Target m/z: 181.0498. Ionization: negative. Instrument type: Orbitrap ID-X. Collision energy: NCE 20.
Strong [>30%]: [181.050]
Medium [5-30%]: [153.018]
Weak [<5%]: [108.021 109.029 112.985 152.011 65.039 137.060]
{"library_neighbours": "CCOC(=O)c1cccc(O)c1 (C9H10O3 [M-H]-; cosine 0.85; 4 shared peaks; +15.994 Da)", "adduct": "[M-H]-", "formula": "C9H10O4", "fragments": "153.018 C7H5O4-, 109.029 C6H5O2-, 108.021 C6H4O2-", "smiles": "Oc1cc(O)cc(C(=O)OCC)c1", "name": "Ethyl 3,5-dihydroxybenzoate"}
